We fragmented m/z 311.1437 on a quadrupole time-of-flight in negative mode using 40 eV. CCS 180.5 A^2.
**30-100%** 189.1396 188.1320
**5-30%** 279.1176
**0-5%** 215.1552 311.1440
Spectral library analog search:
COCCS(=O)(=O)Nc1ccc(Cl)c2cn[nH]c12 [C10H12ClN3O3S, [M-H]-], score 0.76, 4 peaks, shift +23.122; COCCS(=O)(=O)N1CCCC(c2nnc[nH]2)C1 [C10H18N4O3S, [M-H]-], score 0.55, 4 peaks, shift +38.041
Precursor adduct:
[M-H]-
What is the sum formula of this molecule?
C15H24N2O3S
Contained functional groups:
methoxy; aniline nitrogen; sulfonamide; benzene ring; piperidine
Best-matching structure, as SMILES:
COCCS(=O)(=O)Nc1cccc(N2CCC(C)CC2)c1
